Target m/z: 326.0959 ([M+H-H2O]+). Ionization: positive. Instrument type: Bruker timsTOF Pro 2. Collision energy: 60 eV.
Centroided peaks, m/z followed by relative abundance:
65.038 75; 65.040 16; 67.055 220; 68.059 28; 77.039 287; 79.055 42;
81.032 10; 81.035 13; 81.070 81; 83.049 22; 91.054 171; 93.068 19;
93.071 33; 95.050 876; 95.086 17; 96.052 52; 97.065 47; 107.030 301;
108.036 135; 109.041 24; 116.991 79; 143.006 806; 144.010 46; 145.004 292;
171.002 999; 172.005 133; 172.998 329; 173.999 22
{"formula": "C16H19ClFNO4", "smiles": "Cc1ccc(C(=O)NCC(C(=O)O)C2CCOCC2)c(F)c1Cl"}
